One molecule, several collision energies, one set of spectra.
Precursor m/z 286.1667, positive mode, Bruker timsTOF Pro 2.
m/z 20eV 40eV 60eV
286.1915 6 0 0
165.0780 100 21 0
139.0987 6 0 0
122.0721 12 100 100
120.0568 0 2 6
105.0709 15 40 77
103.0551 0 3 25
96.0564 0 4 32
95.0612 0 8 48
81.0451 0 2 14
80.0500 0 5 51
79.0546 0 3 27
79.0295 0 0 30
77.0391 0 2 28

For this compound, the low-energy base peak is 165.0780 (C7H9N4O+) and the high-energy base peak is 122.0721 (C6H8N3+).
Q: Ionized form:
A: [M+H]+
Q: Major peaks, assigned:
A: 165.0780 C7H9N4O+; 122.0721 C6H8N3+; 105.0709 C8H9+; 103.0551 C8H7+; 96.0564 C4H6N3+; 81.0451 C4H5N2+; 79.0546 C6H7+; 79.0295 C4H3N2+
Q: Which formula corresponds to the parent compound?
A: C15H19N5O
Q: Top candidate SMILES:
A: Cc1ccc(CNC(=O)NCCNc2ncccn2)cc1
Q: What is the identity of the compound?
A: 3-[(4-methylphenyl)methyl]-1-{2-[(pyrimidin-2-yl)amino]ethyl}urea
